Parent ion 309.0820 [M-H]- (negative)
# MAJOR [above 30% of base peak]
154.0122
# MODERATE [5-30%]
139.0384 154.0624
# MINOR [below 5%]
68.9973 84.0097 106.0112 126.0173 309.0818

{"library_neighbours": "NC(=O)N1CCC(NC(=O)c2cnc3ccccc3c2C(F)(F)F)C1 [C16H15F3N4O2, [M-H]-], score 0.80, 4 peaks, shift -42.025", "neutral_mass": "310.0889", "candidate_formulas": "C10H13F3N4O4 (+1.2 ppm), C12H19FO6S (+2.1 ppm), C8H18N6O3S2 (+3.5 ppm), C8H18F3N2O5P (-4.1 ppm), C9H17F3O8 (+5.6 ppm); 58 CHNOPSFCl formulas within 10 ppm", "formula": "C10H13F3N4O4", "precursor_ion": "C10H12F3N4O4-", "name": "methyl 1-methyl-5-{[(3,3,3-trifluoro-2-hydroxypropyl)carbamoyl]amino}-1H-pyrazole-3-carboxylate", "smiles": "COC(=O)c1cc(NC(=O)NCC(O)C(F)(F)F)n(C)n1", "instrument": "Bruker timsTOF Pro 2", "collision_energy": "stepped 20/40/60 eV", "ccs": "166.0"}
